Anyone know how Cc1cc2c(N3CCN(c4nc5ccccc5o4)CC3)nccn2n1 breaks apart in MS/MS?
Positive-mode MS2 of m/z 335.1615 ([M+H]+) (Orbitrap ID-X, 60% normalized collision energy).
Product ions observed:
**low (up to 5%)** 173.082, 133.063, 158.071, 93.045
**mid (5 to 30%)** 161.071, 150.066, 134.071, 186.091, 132.056, 148.087, 134.060, 147.066, 107.060, 120.055
**high (over 30%)** 175.098, 201.113
